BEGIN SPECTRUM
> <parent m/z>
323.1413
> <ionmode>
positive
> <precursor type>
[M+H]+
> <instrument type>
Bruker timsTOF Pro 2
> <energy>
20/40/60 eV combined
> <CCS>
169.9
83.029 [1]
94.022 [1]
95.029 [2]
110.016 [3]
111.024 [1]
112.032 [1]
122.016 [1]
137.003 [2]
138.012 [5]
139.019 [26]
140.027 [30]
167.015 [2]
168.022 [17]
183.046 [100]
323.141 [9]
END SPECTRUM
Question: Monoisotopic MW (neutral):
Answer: 322.1329
Question: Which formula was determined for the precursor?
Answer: C16H20FN2O4+
Question: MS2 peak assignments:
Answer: 183.046 C9H8FO3+; 140.027 C7H5FO2+; 139.019 C7H4FO2+
Question: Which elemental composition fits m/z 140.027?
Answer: C7H5FO2+
Question: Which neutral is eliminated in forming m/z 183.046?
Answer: C7H12N2O
Question: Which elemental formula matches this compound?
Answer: C16H19FN2O4
Question: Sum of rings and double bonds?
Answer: 8
Question: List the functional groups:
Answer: amide; lactam; methoxy; benzene ring; piperidine; aryl fluoride
Question: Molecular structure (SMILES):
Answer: COc1ccc(F)c(C(=O)N2CCCC3C(=O)NCC32)c1OC
